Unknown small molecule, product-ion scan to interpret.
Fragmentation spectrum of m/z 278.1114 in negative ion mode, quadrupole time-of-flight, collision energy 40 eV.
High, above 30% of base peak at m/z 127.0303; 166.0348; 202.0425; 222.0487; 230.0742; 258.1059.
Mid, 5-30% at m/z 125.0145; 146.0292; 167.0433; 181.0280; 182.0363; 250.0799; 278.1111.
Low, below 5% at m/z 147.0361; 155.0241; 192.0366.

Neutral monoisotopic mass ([M-H]-): 278.1114 + 1.0073 = 279.1187 Da
At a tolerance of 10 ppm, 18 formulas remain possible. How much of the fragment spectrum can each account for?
C6H17ClF3N7 +0.3 ppm, 59%
C16H19ClFN -1.2 ppm, 59%
C14H15F2N3O +1.3 ppm, 94%
C9H13N9O2 -1.9 ppm, 54%
C17H14FN3 +5.4 ppm, 60%
Anyone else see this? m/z 166.0348 fits C8H4F2N2- from C14H15F2N3O but nothing from C17H14FN3.
C14H15F2N3O is favoured by the fragmentation data (+1.3 ppm; RDBE 8).
Sub-formulas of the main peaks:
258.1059 C14H13FN3O-, loss of hydrogen fluoride (FH)
222.0487 C10H6F2N3O-, loss of C4H8
202.0425 C10H5FN3O-, loss of C4H9F
166.0348 C8H4F2N2-, loss of C6H10NO
127.0303 C8H3N2-, loss of C6H11F2NO
Conclusion: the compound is CCC1CCN1C(=O)c1ccc2[nH]c(C(F)F)nc2c1, formula C14H15F2N3O.
